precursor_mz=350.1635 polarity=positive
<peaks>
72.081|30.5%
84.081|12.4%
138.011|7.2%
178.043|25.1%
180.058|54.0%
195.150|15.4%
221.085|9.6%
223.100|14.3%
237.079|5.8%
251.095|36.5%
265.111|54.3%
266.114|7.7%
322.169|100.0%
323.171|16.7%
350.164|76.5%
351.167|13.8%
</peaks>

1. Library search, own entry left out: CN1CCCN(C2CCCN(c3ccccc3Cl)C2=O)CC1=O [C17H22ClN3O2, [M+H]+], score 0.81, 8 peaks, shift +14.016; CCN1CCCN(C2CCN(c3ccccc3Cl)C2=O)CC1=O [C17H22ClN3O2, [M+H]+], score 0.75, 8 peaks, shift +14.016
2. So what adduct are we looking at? [M+H]+
3. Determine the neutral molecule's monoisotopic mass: 349.1557
4. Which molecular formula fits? C18H24ClN3O2
5. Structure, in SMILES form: CCN1CCCN(C2CCCN(c3ccccc3Cl)C2=O)CC1=O
6. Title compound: 4-[1-(2-chlorophenyl)-2-oxopiperidin-3-yl]-1-ethyl-1,4-diazepan-2-one
7. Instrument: Bruker timsTOF Pro 2
8. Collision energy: 20/40/60 eV combined
9. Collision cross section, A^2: 177.8
